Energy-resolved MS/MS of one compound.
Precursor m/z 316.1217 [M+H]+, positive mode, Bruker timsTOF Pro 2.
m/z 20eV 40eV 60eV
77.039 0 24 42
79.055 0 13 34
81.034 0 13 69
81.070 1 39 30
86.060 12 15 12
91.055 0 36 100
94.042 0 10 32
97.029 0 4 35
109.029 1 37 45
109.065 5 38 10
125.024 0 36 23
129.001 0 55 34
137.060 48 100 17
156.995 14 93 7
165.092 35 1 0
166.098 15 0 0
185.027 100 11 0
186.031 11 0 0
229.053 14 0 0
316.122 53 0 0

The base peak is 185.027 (C8H9O3S+) when the collision energy is low and 91.055 (C7H7+) when it is high.
1. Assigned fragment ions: 229.053 C10H13O4S+; 185.027 C8H9O3S+; 165.092 C10H13O2+; 137.060 C8H9O2+; 109.065 C7H9O+; 91.055 C7H7+; 86.060 C4H8NO+; 77.039 C6H5+
2. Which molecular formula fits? C14H21NO5S
3. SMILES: CCOc1ccc(OCC)c(S(=O)(=O)N2CCOCC2)c1
4. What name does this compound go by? 4-(2,5-diethoxybenzenesulfonyl)morpholine
